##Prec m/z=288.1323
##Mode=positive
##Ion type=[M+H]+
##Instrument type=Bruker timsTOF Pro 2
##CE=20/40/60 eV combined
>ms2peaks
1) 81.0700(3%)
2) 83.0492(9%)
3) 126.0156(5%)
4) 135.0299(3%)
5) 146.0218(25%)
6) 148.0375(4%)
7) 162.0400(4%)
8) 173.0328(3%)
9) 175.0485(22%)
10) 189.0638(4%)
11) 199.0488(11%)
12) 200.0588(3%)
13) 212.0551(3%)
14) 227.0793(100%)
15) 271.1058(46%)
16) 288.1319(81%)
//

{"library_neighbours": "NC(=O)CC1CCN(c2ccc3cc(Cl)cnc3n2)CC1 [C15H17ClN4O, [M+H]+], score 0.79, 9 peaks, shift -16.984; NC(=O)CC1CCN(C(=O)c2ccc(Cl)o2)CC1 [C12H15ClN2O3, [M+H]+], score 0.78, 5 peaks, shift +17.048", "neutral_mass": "287.1245", "formula": "C13H16F3N3O", "smiles": "NC(=O)CC1CCN(c2cc(C(F)(F)F)ccn2)CC1"}
